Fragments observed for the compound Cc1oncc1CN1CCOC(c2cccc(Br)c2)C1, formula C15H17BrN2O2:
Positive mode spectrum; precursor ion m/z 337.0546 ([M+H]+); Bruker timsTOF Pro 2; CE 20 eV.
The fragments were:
96.045 = 51 | 224.009 = 2 | 240.002 = 6 | 242.018 = 100 | 337.055 = 39.
